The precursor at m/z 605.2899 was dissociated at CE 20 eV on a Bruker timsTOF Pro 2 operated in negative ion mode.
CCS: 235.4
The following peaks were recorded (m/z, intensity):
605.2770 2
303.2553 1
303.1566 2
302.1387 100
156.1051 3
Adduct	[2M-H]-
Formula	C17H21NO4
Precursor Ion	C34H41N2O8-
Rdbe	8
Groups	carboxylic acid, amide, benzene ring, piperidine
Smiles	O=C(O)CCC1CCCCN1C(=O)C1COc2ccccc21
